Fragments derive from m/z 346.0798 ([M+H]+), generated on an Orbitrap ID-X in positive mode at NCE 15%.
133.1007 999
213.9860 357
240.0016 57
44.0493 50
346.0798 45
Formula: C18H20BrNO
Fragments: 240.0016 C10H11BrNO+; 213.9860 C8H9BrNO+; 133.1007 C10H13+; 44.0493 C2H6N+
Groups: amide; benzene ring; aryl bromide
Smiles: Cc1ccc(C)c(C(C)NC(=O)Cc2ccc(Br)cc2)c1
